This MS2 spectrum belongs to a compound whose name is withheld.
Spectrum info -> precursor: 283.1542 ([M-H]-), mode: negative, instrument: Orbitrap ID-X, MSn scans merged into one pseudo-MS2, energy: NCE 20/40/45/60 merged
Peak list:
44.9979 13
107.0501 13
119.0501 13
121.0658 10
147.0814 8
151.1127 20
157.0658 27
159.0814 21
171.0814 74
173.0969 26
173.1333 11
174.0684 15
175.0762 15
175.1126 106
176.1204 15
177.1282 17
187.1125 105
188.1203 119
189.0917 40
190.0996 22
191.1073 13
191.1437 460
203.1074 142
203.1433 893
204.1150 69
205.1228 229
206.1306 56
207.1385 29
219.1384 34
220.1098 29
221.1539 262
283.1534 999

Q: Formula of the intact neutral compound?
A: C15H24O5
Q: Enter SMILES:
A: CC1(C)CCCC2(C)C1C(O)C=C(CO)C2(O)C(=O)O
